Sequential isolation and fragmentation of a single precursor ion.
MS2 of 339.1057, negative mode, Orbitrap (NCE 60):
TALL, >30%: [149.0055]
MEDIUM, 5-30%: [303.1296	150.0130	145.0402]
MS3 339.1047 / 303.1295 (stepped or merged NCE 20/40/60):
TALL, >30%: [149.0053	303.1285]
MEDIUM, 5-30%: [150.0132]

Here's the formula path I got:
C15H20ClN4OS-, minus ClH gives C15H19N4OS-
1. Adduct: [M+Cl]-
2. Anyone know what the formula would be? C15H20N4OS
3. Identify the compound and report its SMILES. c1cc2sc(NC3CCN(C4CCOCC4)C3)nc2cn1
